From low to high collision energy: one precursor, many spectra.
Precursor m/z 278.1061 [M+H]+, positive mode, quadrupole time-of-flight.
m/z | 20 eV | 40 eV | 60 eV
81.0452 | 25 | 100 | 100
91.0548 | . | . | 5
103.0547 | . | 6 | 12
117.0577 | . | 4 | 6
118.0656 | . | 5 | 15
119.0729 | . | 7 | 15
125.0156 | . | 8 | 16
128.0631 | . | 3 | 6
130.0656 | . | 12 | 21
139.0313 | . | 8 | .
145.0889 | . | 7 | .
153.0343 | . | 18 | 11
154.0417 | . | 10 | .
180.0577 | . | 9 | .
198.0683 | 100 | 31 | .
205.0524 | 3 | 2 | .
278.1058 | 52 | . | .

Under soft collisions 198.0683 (C10H13ClNO+) leads; under hard collisions 81.0452 (C4H5N2+) leads.
Major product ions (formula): 198.0683 C10H13ClNO+; 154.0417 C8H9ClN+; 130.0656 C9H8N+; 125.0156 C7H6Cl+; 119.0729 C8H9N+; 118.0656 C8H8N+; 103.0547 C8H7+; 81.0452 C4H5N2+. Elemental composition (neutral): C14H16ClN3O. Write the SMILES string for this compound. Clc1ccc(C2CN(Cc3c[nH]cn3)CCO2)cc1. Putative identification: (2S)-2-(4-chlorophenyl)-4-[(1H-imidazol-4-yl)methyl]morpholine.
